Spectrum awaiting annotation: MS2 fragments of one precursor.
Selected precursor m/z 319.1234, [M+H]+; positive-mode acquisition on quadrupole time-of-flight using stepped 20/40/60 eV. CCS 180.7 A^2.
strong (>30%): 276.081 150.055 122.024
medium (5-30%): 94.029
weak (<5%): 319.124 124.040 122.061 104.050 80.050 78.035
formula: C15H18N4O2S
smiles: CCOc1ncccc1C(=O)Nc1nc2c(s1)CN(C)CC2
